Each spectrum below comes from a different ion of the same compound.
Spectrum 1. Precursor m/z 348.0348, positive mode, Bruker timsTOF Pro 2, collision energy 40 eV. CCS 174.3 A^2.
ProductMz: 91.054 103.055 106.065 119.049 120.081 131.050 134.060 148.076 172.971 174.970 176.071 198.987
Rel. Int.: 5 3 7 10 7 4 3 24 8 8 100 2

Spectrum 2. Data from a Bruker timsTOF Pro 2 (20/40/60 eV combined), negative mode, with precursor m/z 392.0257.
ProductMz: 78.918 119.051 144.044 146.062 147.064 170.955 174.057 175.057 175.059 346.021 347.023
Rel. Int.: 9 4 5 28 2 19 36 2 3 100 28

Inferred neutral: 347.0275 from 348.0348 as [M+H]+, 347.0275 from 392.0257 as [M+HCOO]-
1. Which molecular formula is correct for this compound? C15H14BrN3O2
2. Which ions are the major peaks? from the [M+H]+ precursor, 176.071 C10H10NO2+; 172.971 C5H6BrN2+; 148.076 C9H10NO+; 119.049 C8H7O+; 106.065 C7H8N+
3. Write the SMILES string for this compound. CC(Nc1ccc(Br)cn1)c1ccc2c(c1)NC(=O)CO2
4. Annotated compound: 6-{1-[(5-bromopyridin-2-yl)amino]ethyl}-3,4-dihydro-2H-1,4-benzoxazin-3-one
